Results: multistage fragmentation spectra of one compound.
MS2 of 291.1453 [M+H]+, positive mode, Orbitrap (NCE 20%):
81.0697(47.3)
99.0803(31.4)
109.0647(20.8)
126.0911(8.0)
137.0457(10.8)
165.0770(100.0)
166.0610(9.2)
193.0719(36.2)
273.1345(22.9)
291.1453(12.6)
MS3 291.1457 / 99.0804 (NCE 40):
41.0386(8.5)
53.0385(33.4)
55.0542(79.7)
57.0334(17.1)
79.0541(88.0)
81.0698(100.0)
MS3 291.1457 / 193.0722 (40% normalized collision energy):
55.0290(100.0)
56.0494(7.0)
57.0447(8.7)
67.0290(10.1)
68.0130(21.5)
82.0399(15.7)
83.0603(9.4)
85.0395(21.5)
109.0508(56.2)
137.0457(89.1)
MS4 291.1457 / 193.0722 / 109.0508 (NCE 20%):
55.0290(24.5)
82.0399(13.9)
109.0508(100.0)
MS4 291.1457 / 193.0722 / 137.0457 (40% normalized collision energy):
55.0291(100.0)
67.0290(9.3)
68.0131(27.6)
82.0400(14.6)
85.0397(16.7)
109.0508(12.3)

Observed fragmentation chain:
C14H19N4O3+, minus C8H8N4O2 gives C6H11O+
C14H19N4O3+, minus C6H10O gives C8H9N4O2+, minus C3H4O gives C5H5N4O+
Write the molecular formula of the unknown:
C14H18N4O3
What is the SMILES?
CCOc1cnc(-c2noc(C3(O)CCCCC3)n2)cn1
